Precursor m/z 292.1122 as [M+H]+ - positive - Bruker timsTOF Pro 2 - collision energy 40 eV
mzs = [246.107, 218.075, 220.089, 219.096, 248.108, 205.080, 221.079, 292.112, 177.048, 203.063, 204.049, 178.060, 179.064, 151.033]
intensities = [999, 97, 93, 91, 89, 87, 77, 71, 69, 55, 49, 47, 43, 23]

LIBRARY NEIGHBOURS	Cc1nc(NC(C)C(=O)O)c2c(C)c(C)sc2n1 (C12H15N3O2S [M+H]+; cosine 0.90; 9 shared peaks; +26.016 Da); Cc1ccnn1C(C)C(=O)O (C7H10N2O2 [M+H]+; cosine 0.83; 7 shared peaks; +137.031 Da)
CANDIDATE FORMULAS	C11H18FN3O3S (-1.3 ppm), C12H11F2N7 (+1.8 ppm), C14H17N3O2S (+2.7 ppm), C8H20Cl2FN5O (+7.0 ppm); 35 CHNOPSFCl formulas within 10 ppm
FORMULA	C14H17N3O2S
PRECURSOR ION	C14H18N3O2S+
FRAGMENTS	246.107 C13H16N3S+, 220.089 C11H14N3S+, 218.075 C11H12N3S+
SMILES	Cc1nc(NC(C)C(=O)O)c2c3c(sc2n1)CCCC3
